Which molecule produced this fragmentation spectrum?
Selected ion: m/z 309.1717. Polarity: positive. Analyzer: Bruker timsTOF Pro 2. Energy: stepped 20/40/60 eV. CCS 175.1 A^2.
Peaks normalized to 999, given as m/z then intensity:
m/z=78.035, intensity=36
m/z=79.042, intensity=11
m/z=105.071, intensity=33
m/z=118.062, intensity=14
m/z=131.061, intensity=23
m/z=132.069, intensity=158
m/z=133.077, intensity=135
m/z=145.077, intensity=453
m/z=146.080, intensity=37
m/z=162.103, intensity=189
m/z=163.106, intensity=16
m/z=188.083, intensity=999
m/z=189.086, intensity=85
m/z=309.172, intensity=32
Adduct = [M+H]+
Formula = C18H20N4O
Smiles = Cc1cccc(CNC(=O)NCCc2cn3ccccc3n2)c1
